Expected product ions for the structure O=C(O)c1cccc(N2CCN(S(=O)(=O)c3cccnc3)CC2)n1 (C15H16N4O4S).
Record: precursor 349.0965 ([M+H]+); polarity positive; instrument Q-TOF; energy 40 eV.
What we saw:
intense [> 30 %]: 160.0874, 161.0949, 276.0804, 303.0911
moderate [5–30 %]: 119.0613, 121.0401, 133.0767, 144.0118
Collision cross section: 177.2
